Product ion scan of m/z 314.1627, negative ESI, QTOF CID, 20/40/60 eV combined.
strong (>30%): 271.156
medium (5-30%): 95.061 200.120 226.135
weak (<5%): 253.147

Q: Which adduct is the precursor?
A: [M-H]-
Q: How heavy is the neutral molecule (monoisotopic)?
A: 315.1695
Q: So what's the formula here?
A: C16H21N5O2
Q: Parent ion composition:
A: C16H20N5O2-
Q: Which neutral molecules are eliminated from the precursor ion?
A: CHNO (isocyanic acid) to 271.156
Q: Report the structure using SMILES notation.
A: Cc1cc(C)n(Cc2cccc(NC(C)C(=O)NC(N)=O)c2)n1
